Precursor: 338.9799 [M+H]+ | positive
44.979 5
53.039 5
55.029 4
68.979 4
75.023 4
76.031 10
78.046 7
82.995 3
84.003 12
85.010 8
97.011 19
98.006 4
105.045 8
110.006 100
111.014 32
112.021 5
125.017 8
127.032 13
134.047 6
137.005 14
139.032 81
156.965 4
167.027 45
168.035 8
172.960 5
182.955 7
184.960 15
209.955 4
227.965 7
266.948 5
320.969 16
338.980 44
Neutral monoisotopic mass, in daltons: 337.9725. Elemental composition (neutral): C13H11BrN2O2S. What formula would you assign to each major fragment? 320.969 C13H10BrN2OS+; 184.960 C7H6BrO+; 167.027 C7H7N2OS+; 139.032 C6H7N2S+; 127.032 C5H7N2S+; 111.014 C5H5NS+; 110.006 C5H4NS+; 84.003 C4H4S+. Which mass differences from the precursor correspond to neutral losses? H2O (water) to 320.969. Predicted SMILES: C(=NNC(=O)COc1cccc(Br)c1)c1cccs1. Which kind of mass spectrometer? Orbitrap ID-X, MSn scans merged into one pseudo-MS2. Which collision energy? NCE 20/30/40/60 merged.
